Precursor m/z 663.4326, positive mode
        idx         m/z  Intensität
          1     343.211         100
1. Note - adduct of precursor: [2M+Na]+
2. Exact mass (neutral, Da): 320.2212
3. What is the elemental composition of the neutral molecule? C17H28N4O2
4. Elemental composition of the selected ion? C34H56N8NaO4+
5. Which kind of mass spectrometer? Bruker timsTOF Pro 2
6. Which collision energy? stepped 20/40/60 eV
7. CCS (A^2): 249.1
